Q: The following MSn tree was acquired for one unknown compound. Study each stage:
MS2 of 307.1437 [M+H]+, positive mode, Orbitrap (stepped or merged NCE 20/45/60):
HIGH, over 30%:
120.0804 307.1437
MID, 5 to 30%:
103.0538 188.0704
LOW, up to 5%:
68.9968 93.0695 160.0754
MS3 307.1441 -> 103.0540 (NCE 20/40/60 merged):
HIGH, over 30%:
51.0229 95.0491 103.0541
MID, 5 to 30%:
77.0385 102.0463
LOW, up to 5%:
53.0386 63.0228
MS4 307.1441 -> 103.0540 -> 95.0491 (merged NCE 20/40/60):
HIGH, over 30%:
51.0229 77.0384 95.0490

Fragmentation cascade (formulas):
C19H19N2O2+ -(C11H12N2O2)-> C8H7+
Top-ranked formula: C19H18N2O2. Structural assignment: O1CC(c2ccccc2)N=C1CC1=NC(c2ccccc2)CO1.
